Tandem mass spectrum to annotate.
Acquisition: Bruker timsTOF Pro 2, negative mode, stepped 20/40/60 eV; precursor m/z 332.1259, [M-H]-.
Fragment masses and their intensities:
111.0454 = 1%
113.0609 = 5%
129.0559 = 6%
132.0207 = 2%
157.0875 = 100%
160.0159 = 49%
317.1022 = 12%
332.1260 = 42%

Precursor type [M-H]-; M(neutral) = 332.1259 + 1.0073 = 333.1332 Da.
Accurate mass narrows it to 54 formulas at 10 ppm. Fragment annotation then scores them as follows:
C16H19N3O5 +2.1 ppm, 100%
C14H24NO6P -2.8 ppm, 100%
C15H24ClNO5 -3.4 ppm, 100%
C14H16FN7O2 -5.3 ppm, 100%
C15H20N5O2P -6.9 ppm, 100%
Parsimony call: C16H19N3O5 (+2.1 ppm, RDBE 9) beats C14H24NO6P, which covers the fragments equally but needs more heteroatom kinds.
The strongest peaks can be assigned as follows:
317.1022 C15H15N3O5-, loss of a methyl radical (CH3)
160.0159 C7H2N3O2-, loss of C9H16O3
157.0875 C8H13O3-, loss of C8H5N3O2
129.0559 C6H9O3-, loss of C10H9N3O2
113.0609 C6H9O2-, loss of C10H9N3O3
The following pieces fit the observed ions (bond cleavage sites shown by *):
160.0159 *C(=O)Nc1cnc2onc(*)c2c1
157.0875 *C1(C(=O)OCC)CCOCC1
129.0559 *OC(=O)C1(*)CCOCC1
The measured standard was ethyl 4-({3-methyl-[1,2]oxazolo[5,4-b]pyridin-5-yl}carbamoyl)oxane-4-carboxylate (C16H19N3O5), SMILES c1c(NC(=O)C2(C(=O)OCC)CCOCC2)cnc2onc(C)c12.
